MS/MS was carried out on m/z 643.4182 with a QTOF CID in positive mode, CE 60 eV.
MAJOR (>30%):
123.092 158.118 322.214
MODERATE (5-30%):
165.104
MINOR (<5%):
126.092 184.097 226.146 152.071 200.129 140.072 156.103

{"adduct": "[2M+H]+", "formula": "C17H27N3O3", "rdbe": "6", "smiles": "COC(=O)CC1CCN(C(=O)CC(C)c2c(C)n[nH]c2C)CC1"}
